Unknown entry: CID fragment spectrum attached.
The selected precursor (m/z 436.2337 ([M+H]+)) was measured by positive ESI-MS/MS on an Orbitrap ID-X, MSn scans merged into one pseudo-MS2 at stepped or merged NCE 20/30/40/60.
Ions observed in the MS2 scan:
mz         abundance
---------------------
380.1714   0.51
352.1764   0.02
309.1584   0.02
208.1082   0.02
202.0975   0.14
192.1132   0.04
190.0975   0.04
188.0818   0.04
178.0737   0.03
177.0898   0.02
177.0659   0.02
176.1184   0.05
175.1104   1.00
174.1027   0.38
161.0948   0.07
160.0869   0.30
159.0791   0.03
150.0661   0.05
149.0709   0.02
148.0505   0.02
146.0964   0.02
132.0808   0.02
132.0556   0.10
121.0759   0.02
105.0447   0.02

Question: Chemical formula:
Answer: C24H29N5O3
Question: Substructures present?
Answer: amide, lactam, benzene ring, pyridine, pyrazole
Question: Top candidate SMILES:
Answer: Cc1nn(C(C)(C)C)c2nc(C(C)C)cc(C(=O)Nc3ccc4c(c3)OCC(=O)N4C)c12
